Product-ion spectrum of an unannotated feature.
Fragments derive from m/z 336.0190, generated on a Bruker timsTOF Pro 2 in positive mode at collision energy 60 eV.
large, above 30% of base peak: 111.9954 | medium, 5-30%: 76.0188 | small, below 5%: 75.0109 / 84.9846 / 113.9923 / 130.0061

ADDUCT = [M+H]+
FORMULA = C12H9ClF3N3OS
SMILES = Cc1csc(N(CC(F)(F)F)C(=O)c2cc(Cl)ccn2)n1
